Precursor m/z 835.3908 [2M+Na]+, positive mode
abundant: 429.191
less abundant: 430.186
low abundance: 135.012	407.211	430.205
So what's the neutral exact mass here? 406.2005
Composition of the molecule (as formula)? C23H26N4O3
Instrument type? Bruker timsTOF Pro 2
Energy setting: 20 eV
CCS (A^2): 284.4
